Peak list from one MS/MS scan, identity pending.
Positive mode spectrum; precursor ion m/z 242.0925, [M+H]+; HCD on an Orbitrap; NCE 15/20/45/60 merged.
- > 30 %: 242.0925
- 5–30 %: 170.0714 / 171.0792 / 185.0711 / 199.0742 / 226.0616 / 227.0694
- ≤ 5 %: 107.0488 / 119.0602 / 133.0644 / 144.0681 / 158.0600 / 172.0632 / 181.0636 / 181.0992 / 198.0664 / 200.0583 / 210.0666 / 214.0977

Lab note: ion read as [M+H]+, so M = 242.0925 - 1.0073 = 241.0852 Da.
Tolerance 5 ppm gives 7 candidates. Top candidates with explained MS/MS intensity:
C13H11N3O2 +0.4 ppm, 98%
C5H13ClFN7O -0.8 ppm, 63%
C7H17Cl2N5 -3.6 ppm, 17%
C8H12ClN7 +4.0 ppm, 39%
Fragment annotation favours C13H11N3O2, with a +0.4 ppm error and RDBE of 10.
Consistent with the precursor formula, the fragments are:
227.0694 C12H9N3O2+, loss of a methyl radical (CH3)
226.0616 C12H8N3O2+, loss of CH4
185.0711 C11H9N2O+, loss of C2H3NO
171.0792 C10H9N3+, loss of C3H3O2
170.0714 C10H8N3+, loss of C3H4O2
158.0600 C10H8NO+, loss of C3H4N2O
Hence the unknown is c12ccc(OC)cc1C(=Cc1cnc[nH]1)C(=O)N2, corresponding to C13H11N3O2.
What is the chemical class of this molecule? Organoheterocyclic compounds > Indoles and derivatives > Indolines
